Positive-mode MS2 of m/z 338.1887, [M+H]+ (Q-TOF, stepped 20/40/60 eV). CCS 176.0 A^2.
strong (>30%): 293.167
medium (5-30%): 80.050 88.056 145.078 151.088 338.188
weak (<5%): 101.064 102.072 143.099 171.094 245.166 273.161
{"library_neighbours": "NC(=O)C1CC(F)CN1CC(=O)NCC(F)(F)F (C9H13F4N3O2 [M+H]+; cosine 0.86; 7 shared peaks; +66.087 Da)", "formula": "C17H24FN3O3", "fragments": "293.167 C16H22FN2O2+; 145.078 C6H10FN2O+; 101.064 C5H8FN+; 88.056 C4H7FN+", "groups": "amide, tertiary amine, benzene ring, pyrrolidine", "smiles": "Cc1cccc(C)c1OCCNC(=O)CN1CC(F)CC1C(N)=O", "name": "(2S,4R)-1-({[2-(2,6-dimethylphenoxy)ethyl]carbamoyl}methyl)-4-fluoropyrrolidine-2-carboxamide"}
